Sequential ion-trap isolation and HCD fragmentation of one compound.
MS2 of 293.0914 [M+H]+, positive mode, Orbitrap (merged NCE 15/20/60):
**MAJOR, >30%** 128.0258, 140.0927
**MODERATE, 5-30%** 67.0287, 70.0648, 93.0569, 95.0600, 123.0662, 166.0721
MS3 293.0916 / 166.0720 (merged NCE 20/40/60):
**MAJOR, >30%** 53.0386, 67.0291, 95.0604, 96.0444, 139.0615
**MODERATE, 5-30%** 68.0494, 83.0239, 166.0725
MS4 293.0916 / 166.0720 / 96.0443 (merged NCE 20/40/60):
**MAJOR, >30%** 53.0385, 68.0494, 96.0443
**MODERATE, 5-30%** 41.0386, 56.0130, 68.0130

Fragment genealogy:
C12H14ClN6O+, minus C6H6ClN gives C6H8N5O+, minus CH2N4 gives C5H6NO+
What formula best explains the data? C12H13ClN6O
Suggested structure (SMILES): O=C(Nc1cccc(Cl)c1)NC1(c2nn[nH]n2)CCC1
